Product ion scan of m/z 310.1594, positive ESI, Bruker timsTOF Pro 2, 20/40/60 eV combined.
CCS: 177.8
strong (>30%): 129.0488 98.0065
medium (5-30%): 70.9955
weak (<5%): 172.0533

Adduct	[M+H]+
Neutral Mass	309.1511
Formula	C15H23N3O2S
Fragments	129.0488 C5H9N2S+, 98.0065 C4H4NS+
Groups	urea; thiazole
Smiles	CN(Cc1cscn1)C(=O)NC1CCOC2(CCCC2)C1
